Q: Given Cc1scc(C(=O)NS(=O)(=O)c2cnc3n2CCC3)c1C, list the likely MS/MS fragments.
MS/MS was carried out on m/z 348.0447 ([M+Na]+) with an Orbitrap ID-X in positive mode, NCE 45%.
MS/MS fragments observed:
MZ	Abund %	Ion
57.070	6
111.026	5	C6H7S+
139.021	100	C7H7OS+
210.031	6	C6H9N3NaO2S+
